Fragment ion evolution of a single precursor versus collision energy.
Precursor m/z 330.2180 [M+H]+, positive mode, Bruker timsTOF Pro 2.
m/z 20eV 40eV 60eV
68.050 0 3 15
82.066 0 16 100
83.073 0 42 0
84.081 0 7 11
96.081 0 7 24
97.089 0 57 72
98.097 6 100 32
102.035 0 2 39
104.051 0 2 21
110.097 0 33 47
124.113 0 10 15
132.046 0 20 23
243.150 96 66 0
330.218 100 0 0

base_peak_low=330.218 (C19H28N3O2+); base_peak_high=82.066 (C5H8N+)
Composition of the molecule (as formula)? C19H27N3O2
Propose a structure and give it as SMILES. CC1C(N2CCOCC2)CCN1CCCOc1ccc(C#N)cc1
